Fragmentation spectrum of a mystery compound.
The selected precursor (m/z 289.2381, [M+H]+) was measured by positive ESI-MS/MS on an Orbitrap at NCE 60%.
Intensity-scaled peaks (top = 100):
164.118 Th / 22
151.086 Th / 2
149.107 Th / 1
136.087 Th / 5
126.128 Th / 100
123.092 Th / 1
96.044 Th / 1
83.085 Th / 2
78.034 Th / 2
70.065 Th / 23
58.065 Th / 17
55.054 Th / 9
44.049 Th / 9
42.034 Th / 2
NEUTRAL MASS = 288.2314
PRECURSOR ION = C17H29N4+
FRAGMENTS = 164.118 C9H14N3+; 126.128 C8H16N+; 70.065 C4H8N+; 58.065 C3H8N+; 55.054 C4H7+
FORMULA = C17H28N4
RDBE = 6
GROUPS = tertiary amine, aniline nitrogen, piperidine, pyrimidine
SMILES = c1(NC(C)C2CCN(C)CC2)nc(C)nc2c1CCCC2
NAME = 2-methyl-N-[1-(1-methylpiperidin-4-yl)ethyl]-5,6,7,8-tetrahydroquinazolin-4-amine
